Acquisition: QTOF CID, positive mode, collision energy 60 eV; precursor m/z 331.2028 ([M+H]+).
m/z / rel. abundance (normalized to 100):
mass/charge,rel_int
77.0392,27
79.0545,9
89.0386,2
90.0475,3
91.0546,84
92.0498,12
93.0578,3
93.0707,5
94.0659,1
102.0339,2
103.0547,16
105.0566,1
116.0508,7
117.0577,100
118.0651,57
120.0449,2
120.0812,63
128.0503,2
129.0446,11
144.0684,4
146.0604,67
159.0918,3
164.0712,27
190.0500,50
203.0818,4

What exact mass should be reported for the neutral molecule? 330.1943
Annotated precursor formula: C19H27N2O3+
Determine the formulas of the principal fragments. 190.0500 C10H8NO3+; 146.0604 C9H8NO+; 120.0812 C8H10N+; 118.0651 C8H8N+; 117.0577 C8H7N+
Key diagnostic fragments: 77.0392 = phenyl
Best-fit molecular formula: C19H26N2O3
Give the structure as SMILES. CN(C(=O)c1ccc(N2CCOC2=O)cc1)C1CCCCCCC1
